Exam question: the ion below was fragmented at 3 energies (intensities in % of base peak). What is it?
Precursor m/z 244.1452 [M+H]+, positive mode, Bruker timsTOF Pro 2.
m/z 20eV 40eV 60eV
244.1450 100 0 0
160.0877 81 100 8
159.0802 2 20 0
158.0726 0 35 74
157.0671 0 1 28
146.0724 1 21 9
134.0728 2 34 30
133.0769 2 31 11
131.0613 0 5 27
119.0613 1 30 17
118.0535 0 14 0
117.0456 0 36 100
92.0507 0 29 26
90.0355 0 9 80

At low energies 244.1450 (C14H18N3O+) dominates the spectrum; 117.0456 (C7H5N2+) does so at high energies.
1. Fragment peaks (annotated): 160.0877 C9H10N3+; 158.0726 C9H8N3+; 146.0724 C8H8N3+; 134.0728 C7H8N3+; 133.0769 C8H9N2+; 131.0613 C8H7N2+; 119.0613 C7H7N2+; 118.0535 C7H6N2+
2. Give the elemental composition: C14H17N3O
3. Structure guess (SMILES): Cc1ccnc(N2CCOC(C3CC3)C2)c1C#N
